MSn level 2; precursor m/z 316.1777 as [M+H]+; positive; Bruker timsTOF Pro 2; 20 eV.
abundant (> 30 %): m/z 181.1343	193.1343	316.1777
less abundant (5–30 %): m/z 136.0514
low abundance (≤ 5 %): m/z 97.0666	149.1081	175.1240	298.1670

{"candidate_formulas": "C10H27Cl2N7 (-0.2 ppm), C13H22FN5O3 (-0.8 ppm), C16H21N5O2 (+2.9 ppm), C15H26ClN3O2 (-3.0 ppm), C13H27F2NO3S (+7.8 ppm); 24 CHNOPSFCl formulas within 10 ppm", "formula": "C16H21N5O2", "fragments": "298.1670 C16H20N5O+, 193.1343 C11H17N2O+, 181.1343 C10H17N2O+, 136.0514 C6H6N3O+, 97.0666 C6H9O+", "groups": "amide; pyrazole; pyrimidine", "smiles": "CCn1nccc1C1OCCCC1CNC(=O)c1ccncn1"}
